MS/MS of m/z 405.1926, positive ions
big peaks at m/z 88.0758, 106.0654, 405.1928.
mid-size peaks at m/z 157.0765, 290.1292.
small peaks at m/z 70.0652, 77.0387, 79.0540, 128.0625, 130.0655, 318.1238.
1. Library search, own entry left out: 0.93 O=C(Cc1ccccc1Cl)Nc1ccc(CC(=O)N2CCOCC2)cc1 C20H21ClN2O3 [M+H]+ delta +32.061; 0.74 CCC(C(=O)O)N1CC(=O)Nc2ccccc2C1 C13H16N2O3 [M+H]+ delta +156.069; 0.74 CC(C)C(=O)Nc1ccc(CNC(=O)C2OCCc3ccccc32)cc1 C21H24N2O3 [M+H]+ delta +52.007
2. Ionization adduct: [M+H]+
3. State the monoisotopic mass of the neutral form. 404.1848
4. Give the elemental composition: C23H24N4O3
5. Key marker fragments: 77.0387 = phenyl
6. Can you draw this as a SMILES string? O=C(Cc1ccc(-n2cccn2)cc1)Nc1ccc(CC(=O)N2CCOCC2)cc1
7. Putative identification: N-{4-[2-(morpholin-4-yl)-2-oxoethyl]phenyl}-2-[4-(1H-pyrazol-1-yl)phenyl]acetamide
8. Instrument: Bruker timsTOF Pro 2
9. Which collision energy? 20/40/60 eV combined
10. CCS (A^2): 192.6
